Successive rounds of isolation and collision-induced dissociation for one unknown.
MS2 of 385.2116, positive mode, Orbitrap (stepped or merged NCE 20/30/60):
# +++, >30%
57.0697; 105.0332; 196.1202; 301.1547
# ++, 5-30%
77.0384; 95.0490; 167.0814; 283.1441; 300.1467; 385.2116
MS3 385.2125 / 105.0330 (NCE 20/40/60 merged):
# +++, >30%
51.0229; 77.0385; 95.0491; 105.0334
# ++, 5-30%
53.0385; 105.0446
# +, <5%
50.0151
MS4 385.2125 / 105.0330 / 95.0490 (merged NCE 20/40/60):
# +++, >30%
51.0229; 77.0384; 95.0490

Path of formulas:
C22H29N2O4+, minus C15H24N2O3 gives C7H5O+
adduct	[M+H]+
formula	C22H28N2O4
smiles	CCOc1cc(NC(=O)C(C)(C)C)c(OCC)cc1NC(=O)c1ccccc1
